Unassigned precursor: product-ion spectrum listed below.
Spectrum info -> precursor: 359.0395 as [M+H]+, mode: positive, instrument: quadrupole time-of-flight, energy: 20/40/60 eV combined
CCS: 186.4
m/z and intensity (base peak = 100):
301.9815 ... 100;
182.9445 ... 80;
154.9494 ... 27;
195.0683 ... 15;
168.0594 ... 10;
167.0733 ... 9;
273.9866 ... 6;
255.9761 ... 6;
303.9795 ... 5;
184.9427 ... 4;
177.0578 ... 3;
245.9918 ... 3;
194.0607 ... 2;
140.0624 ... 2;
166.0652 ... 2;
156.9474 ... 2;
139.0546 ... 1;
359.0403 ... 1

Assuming [M+H]+, what neutral mass results? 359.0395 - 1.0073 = 358.0322 Da.
Allowing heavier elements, C17H15BrN2O2 fits at +1.5 ppm (RDBE 11).
Fragment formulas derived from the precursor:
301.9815 C14H9BrNO2+, loss of C3H7N
195.0683 C13H9NO+, loss of C4H7BrNO
182.9445 C7H4BrO+, loss of C10H12N2O
167.0733 C12H9N+, loss of C5H7BrNO2
154.9494 C6H4Br+, loss of C11H12N2O2
Fragment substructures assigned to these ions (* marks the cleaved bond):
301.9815 *C(=O)c1cccc(NC(=O)c2cccc(Br)c2)c1
195.0683 *c1cccc(NC(=O)c2cccc(*)c2)c1
182.9445 *C(=O)c1cccc(Br)c1
154.9494 *c1cccc(Br)c1
With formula C17H15BrN2O2, the structure that explains the spectrum is c1cc(NC(=O)c2cccc(Br)c2)cc(C(=O)NC2CC2)c1.
